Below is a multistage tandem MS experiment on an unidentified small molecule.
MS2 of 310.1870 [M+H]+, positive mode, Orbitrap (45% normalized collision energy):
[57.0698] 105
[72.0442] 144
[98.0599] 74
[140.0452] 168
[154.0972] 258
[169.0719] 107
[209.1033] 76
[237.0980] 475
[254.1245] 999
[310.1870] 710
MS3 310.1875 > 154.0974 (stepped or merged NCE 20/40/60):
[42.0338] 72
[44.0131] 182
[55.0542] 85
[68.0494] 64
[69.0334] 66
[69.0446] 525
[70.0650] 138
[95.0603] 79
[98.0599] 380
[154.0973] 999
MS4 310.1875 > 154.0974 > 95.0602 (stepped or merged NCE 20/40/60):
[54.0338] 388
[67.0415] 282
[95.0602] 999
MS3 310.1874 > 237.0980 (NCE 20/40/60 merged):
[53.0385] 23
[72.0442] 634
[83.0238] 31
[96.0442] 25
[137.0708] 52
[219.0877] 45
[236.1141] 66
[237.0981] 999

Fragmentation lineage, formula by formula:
C14H24N5O3+ -(C4H11N)-> C10H13N4O3+
1. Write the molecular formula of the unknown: C14H23N5O3
2. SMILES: COc1nc(OC)nc(N2CCC(C(=O)NC(C)(C)C)C2)n1
3. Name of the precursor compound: N-tert-butyl-1-(4,6-dimethoxy-1,3,5-triazin-2-yl)pyrrolidine-3-carboxamide
